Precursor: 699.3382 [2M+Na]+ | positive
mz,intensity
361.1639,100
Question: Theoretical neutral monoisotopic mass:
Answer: 338.1743
Question: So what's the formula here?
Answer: C19H22N4O2
Question: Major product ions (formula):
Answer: 361.1639 C19H22N4NaO2+
Question: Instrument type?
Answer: Bruker timsTOF Pro 2
Question: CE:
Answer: 40 eV
Question: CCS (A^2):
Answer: 254.5
